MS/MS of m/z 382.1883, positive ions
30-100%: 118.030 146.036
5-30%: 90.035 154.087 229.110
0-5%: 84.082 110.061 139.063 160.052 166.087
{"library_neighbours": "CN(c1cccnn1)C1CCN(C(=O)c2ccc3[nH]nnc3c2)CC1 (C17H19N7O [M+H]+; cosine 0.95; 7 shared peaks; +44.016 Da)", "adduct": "[M+H]+", "candidate_formulas": "C13H29ClN7O2P (+0.4 ppm), C19H28ClN3O3 (-2.4 ppm), C20H23N5O3 (+2.5 ppm), C17H33ClNO4P (-6.7 ppm), C15H21F2N9O (-7.1 ppm); 58 CHNOPSFCl formulas within 10 ppm", "formula": "C20H23N5O3", "smiles": "COc1cc(NC2CCN(C(=O)c3ccc4[nH]nnc4c3)CC2)cc(OC)c1", "instrument": "Bruker timsTOF Pro 2", "collision_energy": "40 eV", "ccs": "194.2"}
